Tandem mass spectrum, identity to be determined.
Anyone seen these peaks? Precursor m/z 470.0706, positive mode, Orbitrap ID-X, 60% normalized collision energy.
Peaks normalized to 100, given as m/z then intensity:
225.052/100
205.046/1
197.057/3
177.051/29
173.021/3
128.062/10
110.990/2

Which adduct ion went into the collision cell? [M+H]+. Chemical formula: C21H18F3NO4S2. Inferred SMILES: FC(F)(F)c1cccc(-c2ccc(CN(C(=O)c3cccs3)C3CCS(=O)(=O)C3)o2)c1.
